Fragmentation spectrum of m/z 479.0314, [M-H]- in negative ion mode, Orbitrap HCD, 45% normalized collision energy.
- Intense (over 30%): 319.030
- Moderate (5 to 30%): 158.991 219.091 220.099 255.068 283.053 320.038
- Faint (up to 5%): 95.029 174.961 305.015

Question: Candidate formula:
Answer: C21H18ClFN2O4S2
Question: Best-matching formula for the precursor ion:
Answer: C21H17ClFN2O4S2-
Question: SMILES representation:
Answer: O=S(=O)(Nc1ccc2c(c1)N(S(=O)(=O)c1ccc(F)cc1)CCC2)c1ccccc1Cl
